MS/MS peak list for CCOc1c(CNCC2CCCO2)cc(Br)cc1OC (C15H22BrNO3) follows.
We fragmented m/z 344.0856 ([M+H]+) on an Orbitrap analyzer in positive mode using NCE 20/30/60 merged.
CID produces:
108.0569,36
136.0519,47
164.0832,13 <C10H12O2+>
212.9547,23 <C8H6BrO2+>
213.9625,33 <C8H7BrO2+>
214.9703,18 <C8H8BrO2+>
243.0013,100 <C10H12BrO2+>
344.0851,40 <C15H23BrNO3+>
